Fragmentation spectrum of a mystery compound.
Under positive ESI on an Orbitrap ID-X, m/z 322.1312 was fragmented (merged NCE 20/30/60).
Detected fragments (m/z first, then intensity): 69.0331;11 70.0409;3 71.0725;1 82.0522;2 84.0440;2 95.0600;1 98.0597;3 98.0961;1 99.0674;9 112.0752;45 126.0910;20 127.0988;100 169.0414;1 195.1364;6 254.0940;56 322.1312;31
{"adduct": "[M+H]+", "formula": "C16H20ClN3O2", "smiles": "CC(C)(Oc1ccc(Cl)cc1)C(=O)NCCCn1ccnc1", "name": "2-(4-chlorophenoxy)-N-[3-(1H-imidazol-1-yl)propyl]-2-methylpropanamide"}
